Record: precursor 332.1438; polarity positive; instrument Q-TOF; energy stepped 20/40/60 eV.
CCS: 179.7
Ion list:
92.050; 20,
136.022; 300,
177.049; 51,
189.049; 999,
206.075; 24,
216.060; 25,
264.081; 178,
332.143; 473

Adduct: [M+H]+
Formula: C17H21N3O2S
Fragments: 264.081 C12H14N3O2S+; 189.049 C10H9N2S+; 177.049 C9H9N2S+
Groups: amide, pyridine, thiazole
Smiles: O=C(COC1CCCC1)NCCc1nc(-c2ccccn2)cs1
